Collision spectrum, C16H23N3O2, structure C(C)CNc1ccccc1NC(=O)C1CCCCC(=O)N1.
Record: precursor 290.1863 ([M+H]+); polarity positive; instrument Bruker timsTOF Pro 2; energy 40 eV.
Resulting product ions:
#Ion m/z,abundance,label
84.081,44,C5H10N+
95.049,15,C6H7O+
108.069,100,C6H8N2+
109.076,64,C6H9N2+
112.076,57,C6H10NO+
119.061,20,C7H7N2+
132.069,20,C8H8N2+
151.123,63,C9H15N2+
157.076,15,C10H9N2+
158.084,26,C10H10N2+
159.092,11,C10H11N2+
161.108,18,C10H13N2+
171.092,42,C11H11N2+
185.108,96,C12H13N2+
200.131,19,C13H16N2+
213.103,44,C13H13N2O+
213.139,50,C14H17N2+
227.155,28,C15H19N2+
255.150,62,C16H19N2O+
272.176,20,C16H22N3O+
CCS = 171.9
